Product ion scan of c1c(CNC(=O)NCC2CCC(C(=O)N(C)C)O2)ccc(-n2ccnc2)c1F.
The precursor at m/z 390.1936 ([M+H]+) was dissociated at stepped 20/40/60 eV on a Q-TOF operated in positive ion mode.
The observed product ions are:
72.044 8
82.029 7
82.065 3
83.049 8
98.060 16
100.075 2
126.055 19
128.108 2
148.056 11
156.102 29
163.066 2
173.129 28
175.067 18
176.075 25
192.094 88
199.108 100
218.073 43
390.194 34
CCS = 188.9
